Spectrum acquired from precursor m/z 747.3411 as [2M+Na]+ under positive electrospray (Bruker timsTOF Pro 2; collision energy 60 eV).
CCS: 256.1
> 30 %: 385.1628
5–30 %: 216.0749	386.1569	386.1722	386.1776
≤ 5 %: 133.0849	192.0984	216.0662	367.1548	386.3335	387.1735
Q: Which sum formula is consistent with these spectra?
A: C18H23FN4O3
Q: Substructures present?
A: alcohol; urea; benzene ring; pyrazole; aryl fluoride
Q: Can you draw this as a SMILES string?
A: O=C(NCC(O)Cc1cccc(F)c1)Nc1cnn(CC2CCCO2)c1
